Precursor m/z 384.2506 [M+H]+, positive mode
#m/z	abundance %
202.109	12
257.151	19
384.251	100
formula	C20H29N7O
fragments	257.151 C13H17N6+, 202.109 C10H12N5+
smiles	C1CC(C)CCN1C(=O)CN1CCN(c2cc(-n3cccn3)nc(C)n2)CC1
instrument	Orbitrap ID-X
collision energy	20% (normalized)
